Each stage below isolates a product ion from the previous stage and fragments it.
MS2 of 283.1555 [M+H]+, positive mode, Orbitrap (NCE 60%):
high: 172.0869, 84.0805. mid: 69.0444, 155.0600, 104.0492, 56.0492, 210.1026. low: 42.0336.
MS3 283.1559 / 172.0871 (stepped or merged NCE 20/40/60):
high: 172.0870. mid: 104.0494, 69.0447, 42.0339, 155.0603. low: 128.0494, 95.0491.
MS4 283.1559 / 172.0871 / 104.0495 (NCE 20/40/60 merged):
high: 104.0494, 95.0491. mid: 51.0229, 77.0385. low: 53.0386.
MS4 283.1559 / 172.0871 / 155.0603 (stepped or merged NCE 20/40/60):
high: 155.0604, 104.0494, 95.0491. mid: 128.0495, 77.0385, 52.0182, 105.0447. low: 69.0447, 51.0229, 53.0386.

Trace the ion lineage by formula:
C16H19N4O+, minus C6H9NO gives C10H10N3+, minus H3N gives C10H7N2+
Elemental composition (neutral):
C16H18N4O
Structure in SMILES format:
O=C1NCCCCC1Nc1ccnc(-c2ccccc2)n1
